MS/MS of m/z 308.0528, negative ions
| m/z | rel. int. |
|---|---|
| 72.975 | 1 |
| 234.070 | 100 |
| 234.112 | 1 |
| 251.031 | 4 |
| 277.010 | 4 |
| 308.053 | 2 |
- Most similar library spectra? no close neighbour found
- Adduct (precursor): [M-H]-
- Molecule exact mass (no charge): 309.0606
- Formula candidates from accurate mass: C13H15N3O2S2 (-1.6 ppm), C7H18Cl2FN5OS (+2.5 ppm), C10H16NO8P (-4.1 ppm), C11H16ClNO7 (-4.7 ppm), C11H6F3N7O (+4.8 ppm); 36 CHNOPSFCl formulas within 5 ppm
- Empirical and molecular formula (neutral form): C13H15N3O2S2
- Give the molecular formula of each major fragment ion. 277.010 C12H9N2O2S2-, 251.031 C11H11N2OS2-
- Structure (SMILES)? CNC(=O)CSc1nc2sc3c(c2c(=O)[nH]1)CCCC3
- Instrument: Orbitrap ID-X
- Collision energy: NCE 30
